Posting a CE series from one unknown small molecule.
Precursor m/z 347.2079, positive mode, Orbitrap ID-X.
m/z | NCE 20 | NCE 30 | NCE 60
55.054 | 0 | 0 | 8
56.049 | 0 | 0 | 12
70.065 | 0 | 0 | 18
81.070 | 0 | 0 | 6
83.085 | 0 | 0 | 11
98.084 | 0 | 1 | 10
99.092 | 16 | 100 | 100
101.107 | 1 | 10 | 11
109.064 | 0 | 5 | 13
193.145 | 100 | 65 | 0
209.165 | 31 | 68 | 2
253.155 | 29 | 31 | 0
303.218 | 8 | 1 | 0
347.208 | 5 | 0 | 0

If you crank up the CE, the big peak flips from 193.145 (C10H17N4+) to 99.092 (C5H11N2+).
Adduct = [M+H]+
Fragments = 253.155 C13H21N2O3+, 209.165 C12H21N2O+, 193.145 C10H17N4+, 109.064 C7H9O+, 101.107 C5H13N2+, 99.092 C5H11N2+, 83.085 C6H11+, 70.065 C4H8N+
Formula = C18H26N4O3
Smiles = O=C(O)C(C(=O)N1CCN(CCc2cnccn2)CC1)C1CCCC1
